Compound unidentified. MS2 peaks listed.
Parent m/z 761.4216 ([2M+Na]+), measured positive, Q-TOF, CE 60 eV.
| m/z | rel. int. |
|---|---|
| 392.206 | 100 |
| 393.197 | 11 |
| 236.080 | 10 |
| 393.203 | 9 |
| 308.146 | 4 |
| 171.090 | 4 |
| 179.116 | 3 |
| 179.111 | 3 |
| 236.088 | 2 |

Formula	C20H27N5O2
Smiles	O=C(NCc1cnn(Cc2ccccc2)c1)N1CCC(N2CCOCC2)C1
